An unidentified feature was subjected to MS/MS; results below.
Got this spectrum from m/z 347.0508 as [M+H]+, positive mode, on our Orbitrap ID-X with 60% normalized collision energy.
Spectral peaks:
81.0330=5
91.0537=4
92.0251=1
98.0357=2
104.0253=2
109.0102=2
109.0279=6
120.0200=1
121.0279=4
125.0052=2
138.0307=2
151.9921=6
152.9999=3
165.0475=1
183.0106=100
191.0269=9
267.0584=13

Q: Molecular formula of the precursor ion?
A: C16H15N2O3S2+
Q: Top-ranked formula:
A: C16H14N2O3S2
Q: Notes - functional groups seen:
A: amide; sulfone; benzene ring; thiazole
Q: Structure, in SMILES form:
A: Cc1nc2cc(NC(=O)c3ccccc3S(C)(=O)=O)ccc2s1
